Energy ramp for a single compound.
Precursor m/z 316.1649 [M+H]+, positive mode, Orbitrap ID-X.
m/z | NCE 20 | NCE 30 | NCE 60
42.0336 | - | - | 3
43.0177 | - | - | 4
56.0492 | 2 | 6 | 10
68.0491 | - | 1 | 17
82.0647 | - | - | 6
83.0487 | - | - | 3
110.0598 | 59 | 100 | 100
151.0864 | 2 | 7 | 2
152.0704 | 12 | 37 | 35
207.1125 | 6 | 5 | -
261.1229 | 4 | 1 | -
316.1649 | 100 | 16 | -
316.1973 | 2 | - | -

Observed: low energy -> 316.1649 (C17H22N3O3+) base peak; high energy -> 110.0598 (C6H8NO+) base peak.
Which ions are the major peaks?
152.0704 C8H10NO2+, 110.0598 C6H8NO+, 68.0491 C4H6N+, 56.0492 C3H6N+
Which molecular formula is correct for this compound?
C17H21N3O3
Proposed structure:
C1(Oc2ccnc(C)c2)CN(C(=O)CCc2c(C)noc2C)C1
